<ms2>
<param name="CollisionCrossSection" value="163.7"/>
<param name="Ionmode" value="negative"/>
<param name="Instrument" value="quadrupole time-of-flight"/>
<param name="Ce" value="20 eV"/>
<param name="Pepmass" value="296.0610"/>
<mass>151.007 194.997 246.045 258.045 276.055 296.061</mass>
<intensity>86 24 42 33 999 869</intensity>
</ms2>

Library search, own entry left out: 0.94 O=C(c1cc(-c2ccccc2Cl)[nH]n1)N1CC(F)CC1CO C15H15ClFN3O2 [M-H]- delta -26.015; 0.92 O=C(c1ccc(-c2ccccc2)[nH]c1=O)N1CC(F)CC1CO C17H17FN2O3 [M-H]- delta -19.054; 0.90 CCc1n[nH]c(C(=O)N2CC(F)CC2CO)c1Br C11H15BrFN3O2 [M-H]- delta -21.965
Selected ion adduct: [M-H]-
What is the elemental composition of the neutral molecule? C13H13ClFN3O2
Label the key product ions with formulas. 276.055 C13H11ClN3O2-; 258.045 C13H9ClN3O-; 151.007 C7H4ClN2-
What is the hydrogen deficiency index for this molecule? 8
Canonical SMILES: [nH]1nc(C(=O)N2CC(F)CC2CO)c2cc(Cl)ccc12
